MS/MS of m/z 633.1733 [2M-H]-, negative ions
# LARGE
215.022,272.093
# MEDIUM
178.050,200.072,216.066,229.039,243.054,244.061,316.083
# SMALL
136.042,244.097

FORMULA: C16H15NO6
SMILES: Cc1oc(CNC(=O)c2ccc3c(c2)OCCO3)cc1C(=O)O
INSTRUMENT: Bruker timsTOF Pro 2
COLLISION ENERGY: 60 eV
CCS: 248.9
